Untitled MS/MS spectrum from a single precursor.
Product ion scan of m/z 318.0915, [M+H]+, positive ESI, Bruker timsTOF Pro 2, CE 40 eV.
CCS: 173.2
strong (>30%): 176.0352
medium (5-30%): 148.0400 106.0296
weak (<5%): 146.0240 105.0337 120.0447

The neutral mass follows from [M+H]+ as 318.0915 - 1.0073 = 317.0842 Da.
formula_candidates=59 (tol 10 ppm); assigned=C15H15N3O3S; error=+2.6 ppm; rdbe=10
Here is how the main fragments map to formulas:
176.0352 C9H6NO3+, loss of C6H10N2S
148.0400 C8H6NO2+, loss of C7H10N2OS
146.0240 C8H4NO2+, loss of C7H12N2OS
106.0296 C6H4NO+, loss of C9H12N2O2S
105.0337 C7H5O+, loss of C8H11N3O2S; benzoyl
Likely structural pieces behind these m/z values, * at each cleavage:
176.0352 *C(=O)c1cccc2c1OCC(=O)N2
148.0400 *c1cccc2c1OCC(=O)N2
146.0240 *c1cccc2c1OCC(=O)N2
Compound: CCc1nc(NC(=O)c2cccc3c2OCC(=O)N3)sc1C; Formula: C15H15N3O3S
